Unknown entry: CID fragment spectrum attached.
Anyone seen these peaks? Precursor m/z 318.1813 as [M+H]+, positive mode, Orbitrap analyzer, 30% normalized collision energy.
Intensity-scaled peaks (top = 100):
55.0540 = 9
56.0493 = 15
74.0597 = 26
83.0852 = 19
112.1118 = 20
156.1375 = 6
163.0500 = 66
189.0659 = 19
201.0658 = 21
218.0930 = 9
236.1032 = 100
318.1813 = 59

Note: [M+H]+ assumed; M = 318.1813 - 1.0073 = 317.1740 Da.
Mass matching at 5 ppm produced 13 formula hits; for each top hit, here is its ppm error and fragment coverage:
C8H25FN7O3P -0.1 ppm, 79%
C17H23N3O3 +0.3 ppm, 98%
C10H23N9OS -1.9 ppm, 79%
C13H27F3NO2P +2.8 ppm, 95%
Assigning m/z 218.0930 as C11H12N3O2+ works for C17H23N3O3; the same peak has no subformula in C13H27F3NO2P.
best_formula=C17H23N3O3 ppm_error=+0.3 rdbe=8
Fragment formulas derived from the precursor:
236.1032 C11H14N3O3+, loss of C6H10
201.0658 C11H9N2O2+, loss of C6H15NO
163.0500 C8H7N2O2+, loss of C9H17NO
112.1118 C7H14N+, loss of C10H10N2O3
74.0597 C3H8NO+, loss of C14H16N2O2
Rough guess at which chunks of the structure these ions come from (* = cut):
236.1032 *NCC(O)COc1ccc(-c2nnco2)cc1
201.0658 *CC(*)COc1ccc(-c2nnco2)cc1
163.0500 *Oc1ccc(-c2nnco2)cc1
112.1118 *CNC1CCCCC1
In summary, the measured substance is OC(CNC1CCCCC1)COc1ccc(-c2nnco2)cc1, of composition C17H23N3O3.
